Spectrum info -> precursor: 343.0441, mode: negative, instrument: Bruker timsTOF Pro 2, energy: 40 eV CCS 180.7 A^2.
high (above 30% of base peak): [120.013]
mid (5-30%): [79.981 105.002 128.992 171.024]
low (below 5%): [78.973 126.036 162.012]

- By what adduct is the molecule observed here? [M-H]-
- Determine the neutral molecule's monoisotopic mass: 344.0510
- Precursor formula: C13H13ClFN4O2S-
- MS2 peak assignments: 128.992 C6H3ClF-, 120.013 C3H6NO2S-, 105.002 C3H5O2S-, 79.981 H2NO2S-
- What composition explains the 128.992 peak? C6H3ClF-
- Going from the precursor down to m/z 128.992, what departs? C7H10N4O2S
- What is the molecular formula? C13H14ClFN4O2S
- What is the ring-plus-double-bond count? 8
- Which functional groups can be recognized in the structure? sulfonamide, benzene ring, aryl fluoride, aryl chloride
- Elucidated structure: n1nn(Cc2cccc(Cl)c2F)cc1CNS(=O)(=O)C1CC1
